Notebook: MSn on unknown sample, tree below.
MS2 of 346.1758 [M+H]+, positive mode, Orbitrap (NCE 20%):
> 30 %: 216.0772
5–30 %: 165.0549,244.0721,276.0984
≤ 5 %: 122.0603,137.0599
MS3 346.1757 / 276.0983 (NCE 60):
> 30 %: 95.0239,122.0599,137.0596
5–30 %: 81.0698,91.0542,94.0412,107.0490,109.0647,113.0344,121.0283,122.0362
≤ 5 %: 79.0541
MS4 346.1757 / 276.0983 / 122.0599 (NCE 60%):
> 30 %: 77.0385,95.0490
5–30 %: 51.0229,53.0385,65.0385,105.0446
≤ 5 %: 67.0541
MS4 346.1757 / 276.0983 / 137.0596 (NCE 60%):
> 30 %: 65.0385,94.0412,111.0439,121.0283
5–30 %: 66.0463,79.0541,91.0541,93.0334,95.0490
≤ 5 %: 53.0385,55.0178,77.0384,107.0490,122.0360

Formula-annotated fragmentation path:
C18H24N3O4+, minus C5H10 gives C13H14N3O4+, minus C6H6N2O3 gives C7H8NO+
C18H24N3O4+, minus C5H10 gives C13H14N3O4+, minus C5H5N3O2 gives C8H9O2+
formula	C18H23N3O4
smiles	CCC(CC)n1nccc1C(=O)NC(C(=O)OC)c1cccc(O)c1
